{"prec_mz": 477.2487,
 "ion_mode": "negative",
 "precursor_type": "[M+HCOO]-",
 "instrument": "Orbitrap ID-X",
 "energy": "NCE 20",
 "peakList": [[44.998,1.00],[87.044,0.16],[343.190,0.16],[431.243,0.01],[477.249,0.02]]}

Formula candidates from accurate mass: C13H37ClN10O2S (-1.2 ppm), C25H36O6 (-1.6 ppm), C21H33ClN8 (-2.7 ppm), C18H33F5N4O2 (-4.3 ppm); 44 CHNOPSFCl formulas within 5 ppm. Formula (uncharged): C25H36O6. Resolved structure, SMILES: CCCC(=O)OC1(C(=O)CO)CCC2C3CCC4=CC(=O)CCC4(C)C3C(O)CC21C. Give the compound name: hydrocortisone butyrate.
